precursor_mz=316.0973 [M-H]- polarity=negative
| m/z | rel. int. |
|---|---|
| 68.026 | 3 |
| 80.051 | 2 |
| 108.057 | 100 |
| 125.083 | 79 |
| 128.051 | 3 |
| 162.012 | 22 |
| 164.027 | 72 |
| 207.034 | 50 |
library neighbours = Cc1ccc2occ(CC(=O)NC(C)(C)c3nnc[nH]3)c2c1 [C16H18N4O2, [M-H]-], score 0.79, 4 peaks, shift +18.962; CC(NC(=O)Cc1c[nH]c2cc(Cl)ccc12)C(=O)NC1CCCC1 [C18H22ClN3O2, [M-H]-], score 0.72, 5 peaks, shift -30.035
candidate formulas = C15H16ClN5O (+0.8 ppm), C11H25FNO2PS2 (-0.8 ppm), C13H20NO6P (+5.5 ppm); 56 CHNOPSFCl formulas within 10 ppm
formula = C15H16ClN5O
fragments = 207.034 C10H8ClN2O-; 164.027 C9H7ClN-; 162.012 C9H5ClN-; 125.083 C5H9N4-; 108.057 C5H6N3-
smiles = CC(C)(NC(=O)Cc1c[nH]c2cc(Cl)ccc12)c1nnc[nH]1
instrument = Bruker timsTOF Pro 2
collision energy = 40 eV
ccs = 172.0
